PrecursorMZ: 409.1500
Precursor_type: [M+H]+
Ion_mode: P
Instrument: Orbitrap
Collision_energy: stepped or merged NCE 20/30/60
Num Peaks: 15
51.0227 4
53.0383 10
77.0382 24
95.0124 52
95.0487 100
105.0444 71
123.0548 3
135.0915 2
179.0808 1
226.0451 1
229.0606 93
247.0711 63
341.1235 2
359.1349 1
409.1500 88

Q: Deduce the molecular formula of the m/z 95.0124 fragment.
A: C5H3O2+
Q: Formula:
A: C21H20N4O5
Q: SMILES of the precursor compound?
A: c1(C(=O)N2CCN(C(=O)c3nn(-c4ccccc4)c(=O)cc3OC)CC2)ccco1
